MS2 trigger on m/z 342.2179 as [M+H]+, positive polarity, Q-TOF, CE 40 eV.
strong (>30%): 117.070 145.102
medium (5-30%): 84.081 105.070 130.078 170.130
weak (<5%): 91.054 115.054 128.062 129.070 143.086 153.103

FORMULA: C20H27N3O2
SMILES: Cc1cccc(C2(C(=O)N3CCCC(N4CCNC4=O)C3)CCC2)c1
NAME: 1-{1-[1-(3-methylphenyl)cyclobutanecarbonyl]piperidin-3-yl}imidazolidin-2-one
